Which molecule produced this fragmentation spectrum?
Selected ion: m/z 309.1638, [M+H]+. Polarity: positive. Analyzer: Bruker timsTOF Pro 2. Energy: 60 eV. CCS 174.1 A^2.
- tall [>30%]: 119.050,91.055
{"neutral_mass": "308.1558", "precursor_ion": "C16H25N2O2S+", "fragments": "119.050 C8H7O+; 91.055 C7H7+", "formula": "C16H24N2O2S", "rdbe": "6", "groups": "amide; tertiary amine; benzene ring", "name": "4-methyl-N-[2-methyl-2-(1-oxo-1lambda4-thiomorpholin-4-yl)propyl]benzamide", "smiles": "Cc1ccc(C(=O)NCC(C)(C)N2CCS(=O)CC2)cc1"}
